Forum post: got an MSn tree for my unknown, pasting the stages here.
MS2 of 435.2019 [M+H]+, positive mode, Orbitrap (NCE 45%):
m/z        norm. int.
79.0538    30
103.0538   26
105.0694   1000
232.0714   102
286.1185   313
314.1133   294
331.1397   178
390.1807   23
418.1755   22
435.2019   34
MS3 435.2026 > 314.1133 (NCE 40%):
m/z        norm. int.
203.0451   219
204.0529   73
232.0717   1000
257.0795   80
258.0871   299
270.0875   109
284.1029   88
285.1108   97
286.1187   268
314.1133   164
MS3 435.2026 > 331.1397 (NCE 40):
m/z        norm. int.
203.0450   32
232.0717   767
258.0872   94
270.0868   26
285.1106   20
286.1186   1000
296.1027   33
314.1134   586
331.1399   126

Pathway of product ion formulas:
C24H27N4O4+ -(C8H11N)-> C16H16N3O4+
C24H27N4O4+ -(C8H8)-> C16H19N4O4+
Formula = C24H26N4O4
Smiles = COC(=O)c1ccc2c(=O)n(CCc3ccccc3)c(N3CCC(C(N)=O)CC3)nc2c1
Name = METHYL 2-(4-CARBAMOYLPIPERIDIN-1-YL)-4-OXO-3-(2-PHENYLETHYL)-3,4-DIHYDROQUINAZOLINE-7-CARBOXYLATE
